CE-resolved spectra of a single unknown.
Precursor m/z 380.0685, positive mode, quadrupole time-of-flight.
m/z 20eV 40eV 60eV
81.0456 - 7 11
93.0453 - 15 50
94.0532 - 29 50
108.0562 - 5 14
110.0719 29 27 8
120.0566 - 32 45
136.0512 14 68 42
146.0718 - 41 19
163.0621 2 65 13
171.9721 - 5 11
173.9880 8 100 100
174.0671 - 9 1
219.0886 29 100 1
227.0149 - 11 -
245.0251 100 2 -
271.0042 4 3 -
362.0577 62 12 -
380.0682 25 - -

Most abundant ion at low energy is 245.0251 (C10H11Cl2N2O+); at high energy it is 173.9880 (C7H6Cl2N+).
Q: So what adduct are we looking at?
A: [M+H]+
Q: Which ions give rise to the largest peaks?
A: 362.0577 C16H14Cl2N5O+, 245.0251 C10H11Cl2N2O+, 227.0149 C10H9Cl2N2+, 173.9880 C7H6Cl2N+, 171.9721 C7H4Cl2N+, 163.0621 C7H7N4O+, 136.0512 C6H6N3O+, 110.0719 C5H8N3+
Q: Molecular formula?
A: C16H15Cl2N5O2
Q: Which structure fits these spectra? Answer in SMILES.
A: O=C(NCc1ccncn1)NC1CCN(c2ccc(Cl)cc2Cl)C1=O
